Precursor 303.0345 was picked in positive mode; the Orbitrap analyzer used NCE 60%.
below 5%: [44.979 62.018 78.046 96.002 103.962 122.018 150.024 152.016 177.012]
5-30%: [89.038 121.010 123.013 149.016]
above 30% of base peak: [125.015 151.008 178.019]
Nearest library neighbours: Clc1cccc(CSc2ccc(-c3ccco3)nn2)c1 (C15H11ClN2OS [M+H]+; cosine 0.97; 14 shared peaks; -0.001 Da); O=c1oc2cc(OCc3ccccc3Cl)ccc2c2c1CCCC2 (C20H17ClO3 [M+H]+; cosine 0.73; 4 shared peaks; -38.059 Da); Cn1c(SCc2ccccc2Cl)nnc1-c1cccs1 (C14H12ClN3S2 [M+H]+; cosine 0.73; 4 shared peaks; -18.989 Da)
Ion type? [M+H]+
Which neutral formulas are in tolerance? C11H10O10 (-0.6 ppm), C14H13Cl2FO2 (-1.5 ppm), C15H11ClN2OS (-2.8 ppm), C7H10Cl2F2N6O (+3.7 ppm), C8H7F5N4OS (+3.8 ppm); 35 CHNOPSFCl formulas within 5 ppm
Chemical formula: C15H11ClN2OS
Proposed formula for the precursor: C15H12ClN2OS+
Determine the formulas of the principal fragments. 178.019 C8H6N2OS+; 177.012 C8H5N2OS+; 150.024 C7H6N2S+; 149.016 C7H5N2S+; 125.015 C7H6Cl+; 89.038 C7H5+
Structure, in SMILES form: O=c1c2ccccc2[nH]c(=S)n1Cc1ccccc1Cl
